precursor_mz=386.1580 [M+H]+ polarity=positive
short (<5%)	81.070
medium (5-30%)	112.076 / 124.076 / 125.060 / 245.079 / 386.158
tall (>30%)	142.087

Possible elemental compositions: C15H28ClNO8 (+1.0 ppm), C19H22F3NO4 (+1.6 ppm), C15H24F4N3O2P (-9.1 ppm); 91 CHNOPSFCl formulas within 10 ppm. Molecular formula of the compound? C19H22F3NO4. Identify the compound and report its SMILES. O=C(NC1(c2cccc(OC(F)(F)F)c2)CCOCC1)C1CC12CCOC2. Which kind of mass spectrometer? Bruker timsTOF Pro 2. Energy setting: 20 eV. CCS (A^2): 184.6.
